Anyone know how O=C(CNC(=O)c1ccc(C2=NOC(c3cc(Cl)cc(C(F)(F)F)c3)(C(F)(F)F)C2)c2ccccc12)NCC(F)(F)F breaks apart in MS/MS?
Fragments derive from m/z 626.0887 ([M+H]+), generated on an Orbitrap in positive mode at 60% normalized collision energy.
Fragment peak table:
| 196.0383 | 100 |;
| 166.0643 | 21 |;
| 138.0457 | 18 |;
| 186.0542 | 10 |;
| 140.0487 | 8 |;
| 168.0437 | 4 |;
| 139.0533 | 3 |;
| 170.0353 | 3 |
